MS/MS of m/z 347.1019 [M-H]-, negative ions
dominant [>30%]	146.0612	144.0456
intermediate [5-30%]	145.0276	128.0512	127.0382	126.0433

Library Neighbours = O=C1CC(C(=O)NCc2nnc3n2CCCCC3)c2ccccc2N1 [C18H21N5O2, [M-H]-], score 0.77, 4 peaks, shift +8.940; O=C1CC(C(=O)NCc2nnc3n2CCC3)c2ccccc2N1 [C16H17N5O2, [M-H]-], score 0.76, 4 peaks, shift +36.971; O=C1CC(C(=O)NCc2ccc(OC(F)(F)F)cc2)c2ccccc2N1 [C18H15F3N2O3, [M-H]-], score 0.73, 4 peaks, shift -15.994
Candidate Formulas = C18H15F3N2O2 (+1.8 ppm), C14H22Cl2N4O2 (-8.1 ppm), C17H23Cl2FO2 (+9.4 ppm); 98 CHNOPSFCl formulas within 10 ppm
Formula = C18H15F3N2O2
Fragments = 146.0612 C9H8NO-; 145.0276 C7H4F3-; 144.0456 C9H6NO-; 126.0433 C5H6N2O2-
Rdbe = 11
Smiles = O=C1CC(C(=O)NCc2ccc(C(F)(F)F)cc2)c2ccccc2N1
Instrument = Bruker timsTOF Pro 2
Collision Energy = 60 eV
Ccs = 187.0
